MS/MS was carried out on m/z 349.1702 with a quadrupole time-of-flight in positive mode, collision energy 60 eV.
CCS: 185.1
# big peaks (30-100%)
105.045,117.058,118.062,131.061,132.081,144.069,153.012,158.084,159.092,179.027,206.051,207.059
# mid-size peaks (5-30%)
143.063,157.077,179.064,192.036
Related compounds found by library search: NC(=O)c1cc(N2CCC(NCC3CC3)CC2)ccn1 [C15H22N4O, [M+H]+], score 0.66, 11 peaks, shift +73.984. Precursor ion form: [M+H]+. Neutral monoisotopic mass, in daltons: 348.1620. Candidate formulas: C17H24N4O2S (+2.7 ppm), C14H20N8O3 (-8.4 ppm), C14H25F5N2S (-8.4 ppm); 55 CHNOPSFCl formulas within 10 ppm. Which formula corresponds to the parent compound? C17H24N4O2S. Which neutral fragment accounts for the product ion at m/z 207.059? C7H14N2O. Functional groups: sulfone, pyridine, piperidine, pyrazole. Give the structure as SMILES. CC(C)(C)S(=O)(=O)c1ccc(N2CCC(n3cccn3)CC2)cn1.
